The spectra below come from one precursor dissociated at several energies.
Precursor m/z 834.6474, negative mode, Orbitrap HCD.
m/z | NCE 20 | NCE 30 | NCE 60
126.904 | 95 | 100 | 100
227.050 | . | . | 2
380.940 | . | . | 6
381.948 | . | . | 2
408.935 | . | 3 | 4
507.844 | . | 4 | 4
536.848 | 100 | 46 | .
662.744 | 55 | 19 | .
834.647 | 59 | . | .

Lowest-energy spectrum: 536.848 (C19H7I2O3-) on top. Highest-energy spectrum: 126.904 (I-) on top.
Precursor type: [M-H]-. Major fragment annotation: 662.744 C19H6I3O3-, 536.848 C19H7I2O3-, 126.904 I-. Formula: C20H8I4O5. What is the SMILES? O=C1OC2(c3ccccc31)c1cc(I)c(O)c(I)c1Oc1c2cc(I)c(O)c1I. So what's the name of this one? Erythrosin B.
